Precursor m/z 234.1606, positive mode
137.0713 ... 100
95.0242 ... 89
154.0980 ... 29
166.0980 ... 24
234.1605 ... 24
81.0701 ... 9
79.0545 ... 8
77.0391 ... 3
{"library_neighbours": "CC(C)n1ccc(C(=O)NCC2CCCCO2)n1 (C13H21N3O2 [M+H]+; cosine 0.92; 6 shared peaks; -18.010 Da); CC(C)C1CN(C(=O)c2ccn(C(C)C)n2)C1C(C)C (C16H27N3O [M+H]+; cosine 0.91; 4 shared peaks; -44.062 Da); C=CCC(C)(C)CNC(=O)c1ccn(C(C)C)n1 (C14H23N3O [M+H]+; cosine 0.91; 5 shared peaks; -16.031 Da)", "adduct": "[M+H-CH3OH]+", "formula": "C14H23N3O2", "precursor_ion": "C13H20N3O+", "smiles": "COC1(CCNC(=O)c2ccn(C(C)C)n2)CCC1", "instrument": "Bruker timsTOF Pro 2", "collision_energy": "stepped 20/40/60 eV", "ccs": "156.1"}
